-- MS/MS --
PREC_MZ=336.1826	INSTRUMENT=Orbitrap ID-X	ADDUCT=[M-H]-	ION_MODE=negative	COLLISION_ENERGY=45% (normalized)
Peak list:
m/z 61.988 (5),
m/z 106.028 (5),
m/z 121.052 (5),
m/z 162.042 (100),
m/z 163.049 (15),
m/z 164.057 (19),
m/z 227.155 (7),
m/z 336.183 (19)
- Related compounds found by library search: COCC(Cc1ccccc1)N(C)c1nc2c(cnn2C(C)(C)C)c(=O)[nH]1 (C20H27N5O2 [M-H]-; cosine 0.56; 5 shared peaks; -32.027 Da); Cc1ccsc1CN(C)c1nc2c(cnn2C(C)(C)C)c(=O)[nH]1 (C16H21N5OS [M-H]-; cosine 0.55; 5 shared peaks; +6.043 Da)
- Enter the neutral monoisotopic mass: 337.1903
- Possible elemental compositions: C15H28FNO6 (-0.6 ppm), C19H23N5O (-1.1 ppm), C11H25ClFN9 (-2.0 ppm), C14H23F4N5 (+2.7 ppm), C16H29F2NO2S (+3.5 ppm); 11 CHNOPSFCl formulas within 5 ppm
- Anyone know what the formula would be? C19H23N5O
- Substructures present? benzene ring; pyrazole; pyrimidine
- Which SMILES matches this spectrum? Cc1ccc(C2(CNc3nc4[nH]ncc4c(=O)[nH]3)CCCC2)c(C)c1
